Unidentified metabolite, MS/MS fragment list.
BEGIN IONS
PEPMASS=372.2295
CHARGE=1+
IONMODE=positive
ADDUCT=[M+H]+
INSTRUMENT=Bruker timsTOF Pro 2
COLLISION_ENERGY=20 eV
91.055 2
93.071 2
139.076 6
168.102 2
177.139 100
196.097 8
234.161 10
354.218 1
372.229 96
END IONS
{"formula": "C21H29N3O3", "rdbe": "9", "smiles": "O=C(NCC(=O)N1CCN(Cc2ccccc2)CC1)C1CC12CCOCC2", "name": "N-[2-(4-benzylpiperazin-1-yl)-2-oxoethyl]-6-oxaspiro[2.5]octane-1-carboxamide"}
